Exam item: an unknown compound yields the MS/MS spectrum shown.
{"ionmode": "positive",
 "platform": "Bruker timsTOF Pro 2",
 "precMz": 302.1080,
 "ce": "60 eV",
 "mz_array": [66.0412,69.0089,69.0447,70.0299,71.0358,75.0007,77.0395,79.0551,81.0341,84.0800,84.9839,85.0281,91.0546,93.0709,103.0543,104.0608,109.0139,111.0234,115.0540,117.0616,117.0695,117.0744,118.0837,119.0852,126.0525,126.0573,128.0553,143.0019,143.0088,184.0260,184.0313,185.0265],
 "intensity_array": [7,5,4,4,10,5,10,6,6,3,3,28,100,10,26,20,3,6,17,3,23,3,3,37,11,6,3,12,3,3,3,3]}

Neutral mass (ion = [M+H]+): 302.1080 - 1.0073 = 301.1007 Da.
Elemental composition C14H15N5OS (+3.3 ppm, RDBE 10), picked from 37 formulas within 10 ppm.
Assigned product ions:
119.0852 C9H11+, loss of C5H5N5OS
117.0695 C9H9+, loss of C5H7N5OS
104.0608 C8H8+, loss of C6H8N5OS
103.0543 C8H7+, loss of C6H9N5OS
91.0546 C7H7+, loss of C7H9N5OS; benzyl/tropylium
Assign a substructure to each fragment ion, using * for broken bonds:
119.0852 *C(C)c1cccc(C)c1
117.0695 *C(C)c1cccc(C)c1
91.0546 *c1cccc(C)c1
Our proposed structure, Cc1cccc(C(C)Sc2nnc3nc(O)c(C)nn23)c1, matches the formula C14H15N5OS.
